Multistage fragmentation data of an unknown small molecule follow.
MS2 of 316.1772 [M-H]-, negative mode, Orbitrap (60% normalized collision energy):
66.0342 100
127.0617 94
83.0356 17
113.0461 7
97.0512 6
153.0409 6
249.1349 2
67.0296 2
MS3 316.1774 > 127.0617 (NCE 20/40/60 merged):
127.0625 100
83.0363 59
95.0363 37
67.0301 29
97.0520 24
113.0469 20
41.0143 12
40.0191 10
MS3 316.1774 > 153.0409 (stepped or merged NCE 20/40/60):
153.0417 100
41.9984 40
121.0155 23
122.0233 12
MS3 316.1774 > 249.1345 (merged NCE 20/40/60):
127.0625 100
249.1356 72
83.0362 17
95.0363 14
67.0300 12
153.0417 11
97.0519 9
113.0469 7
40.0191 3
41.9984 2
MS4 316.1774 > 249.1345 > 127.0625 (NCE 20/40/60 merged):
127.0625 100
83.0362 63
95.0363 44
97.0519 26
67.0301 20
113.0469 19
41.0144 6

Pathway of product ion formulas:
C16H22N5O2- -(C12H15NO)-> C4H7N4O-
C16H22N5O2- -(C11H17N)-> C5H5N4O2-
C16H22N5O2- -(C4H5N)-> C12H17N4O2- -(C8H10O)-> C4H7N4O-
{"formula": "C16H23N5O2", "smiles": "COCc1nc(NC(=O)CC2(n3cccc3)CCCCC2)n[nH]1"}
